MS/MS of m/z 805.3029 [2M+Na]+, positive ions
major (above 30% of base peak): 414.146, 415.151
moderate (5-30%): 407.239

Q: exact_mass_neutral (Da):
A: 391.1566
Q: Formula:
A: C19H25N3O4S
Q: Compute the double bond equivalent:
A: 9
Q: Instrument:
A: Bruker timsTOF Pro 2
Q: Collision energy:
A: 60 eV
Q: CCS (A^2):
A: 286.1
